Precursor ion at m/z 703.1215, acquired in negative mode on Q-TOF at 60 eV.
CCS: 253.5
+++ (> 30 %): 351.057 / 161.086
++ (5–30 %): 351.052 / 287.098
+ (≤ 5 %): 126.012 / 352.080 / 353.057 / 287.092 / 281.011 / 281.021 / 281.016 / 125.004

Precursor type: [2M-H]-. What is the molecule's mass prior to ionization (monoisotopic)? 352.0648. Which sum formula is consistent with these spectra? C16H17ClN2O3S. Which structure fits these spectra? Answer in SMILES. CCCC(=O)Nc1cccc(S(=O)(=O)Nc2cccc(Cl)c2)c1.
